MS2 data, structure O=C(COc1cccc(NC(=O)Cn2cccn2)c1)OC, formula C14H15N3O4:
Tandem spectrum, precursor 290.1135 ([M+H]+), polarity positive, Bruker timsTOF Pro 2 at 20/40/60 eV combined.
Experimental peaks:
peak 81.045 100 C4H5N2+, peak 93.058 5 C6H7N+, peak 104.050 6 C7H6N+, peak 106.065 10 C7H8N+, peak 109.040 5 C5H5N2O+
peak 122.061 12 C7H8NO+, peak 134.060 11 C8H8NO+, peak 162.055 8 C9H8NO2+, peak 194.082 50 C10H12NO3+, peak 230.093 12 C12H12N3O2+
peak 272.104 14 C14H14N3O3+, peak 290.114 64 C14H16N3O4+
